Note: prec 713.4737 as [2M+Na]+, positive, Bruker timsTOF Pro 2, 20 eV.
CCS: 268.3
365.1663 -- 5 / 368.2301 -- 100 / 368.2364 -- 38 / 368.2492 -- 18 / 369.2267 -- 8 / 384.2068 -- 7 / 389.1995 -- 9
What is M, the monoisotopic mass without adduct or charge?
345.2416
Write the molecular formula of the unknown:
C20H31N3O2
Can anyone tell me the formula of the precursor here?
C40H62N6NaO4+
Peak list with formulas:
368.2301 C20H31N3NaO2+
From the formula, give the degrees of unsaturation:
7
